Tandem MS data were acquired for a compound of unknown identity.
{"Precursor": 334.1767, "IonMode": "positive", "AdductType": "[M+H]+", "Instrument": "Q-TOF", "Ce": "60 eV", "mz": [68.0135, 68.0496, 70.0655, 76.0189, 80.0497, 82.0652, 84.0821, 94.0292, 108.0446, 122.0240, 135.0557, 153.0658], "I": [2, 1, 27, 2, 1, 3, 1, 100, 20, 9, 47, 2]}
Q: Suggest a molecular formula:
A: C17H23N3O4
Q: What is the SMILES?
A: CNC(=O)c1cc(OC2CCN(C(=O)COCC3CC3)C2)ccn1
